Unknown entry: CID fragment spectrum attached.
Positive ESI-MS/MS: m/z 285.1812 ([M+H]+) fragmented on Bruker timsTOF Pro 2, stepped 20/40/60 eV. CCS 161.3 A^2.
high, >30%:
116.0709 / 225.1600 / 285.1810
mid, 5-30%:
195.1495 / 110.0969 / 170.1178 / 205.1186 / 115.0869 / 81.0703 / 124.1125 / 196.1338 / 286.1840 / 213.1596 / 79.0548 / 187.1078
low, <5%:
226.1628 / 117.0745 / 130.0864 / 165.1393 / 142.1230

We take [M+H]+, so the intact neutral weighs 285.1812 - 1.0073 = 284.1739 Da.
13 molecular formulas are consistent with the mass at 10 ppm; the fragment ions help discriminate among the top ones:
C14H24N2O4 +1.1 ppm, 95%
C9H25ClN6O2 +4.1 ppm, 17%
C8H25N6O3P +4.7 ppm, 68%
C12H21FN6O -7.6 ppm, 30%
C12H23F3N2O2 +9.7 ppm, 40%
With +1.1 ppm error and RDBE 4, C14H24N2O4 fits the fragments better than the alternatives.
How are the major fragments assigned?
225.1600 C12H21N2O2+, loss of C2H4O2
195.1495 C11H19N2O+, loss of C3H6O3
170.1178 C9H16NO2+, loss of C5H9NO2
116.0709 C5H10NO2+, loss of C9H15NO2
110.0969 C7H12N+, loss of C7H13NO4
Result: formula C14H24N2O4, SMILES COCC(=O)N1CCN(C(=O)COC)C2CCCCC21
